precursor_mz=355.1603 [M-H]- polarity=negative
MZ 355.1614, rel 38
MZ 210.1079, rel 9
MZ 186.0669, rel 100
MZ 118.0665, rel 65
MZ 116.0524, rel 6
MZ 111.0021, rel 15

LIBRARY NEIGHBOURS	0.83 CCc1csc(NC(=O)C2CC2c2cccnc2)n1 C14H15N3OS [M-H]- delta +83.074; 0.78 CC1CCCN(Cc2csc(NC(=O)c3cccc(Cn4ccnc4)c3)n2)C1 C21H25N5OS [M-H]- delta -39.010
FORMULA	C19H24N4OS
PRECURSOR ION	C19H23N4OS-
FRAGMENTS	210.1079 C10H16N3S-, 118.0665 C8H8N-, 111.0021 C4H3N2S-
RDBE	10
SMILES	s1cc(CN2CCCC(C)C2)nc1NC(=O)C1CC1c1cccnc1
INSTRUMENT	Bruker timsTOF Pro 2
COLLISION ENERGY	40 eV
CCS	204.0
